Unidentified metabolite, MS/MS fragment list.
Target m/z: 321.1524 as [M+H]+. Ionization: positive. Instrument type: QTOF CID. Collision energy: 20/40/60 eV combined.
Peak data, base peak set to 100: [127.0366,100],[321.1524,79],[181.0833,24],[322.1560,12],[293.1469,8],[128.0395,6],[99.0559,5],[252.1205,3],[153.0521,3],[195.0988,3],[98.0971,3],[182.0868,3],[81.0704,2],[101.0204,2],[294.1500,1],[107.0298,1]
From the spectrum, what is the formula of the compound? C16H18F2N4O
Assigned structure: O=C(Cn1ccnn1)NCC1(c2ccc(F)cc2F)CCCC1
Molecule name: N-{[1-(2,4-difluorophenyl)cyclopentyl]methyl}-2-(1H-1,2,3-triazol-1-yl)acetamide
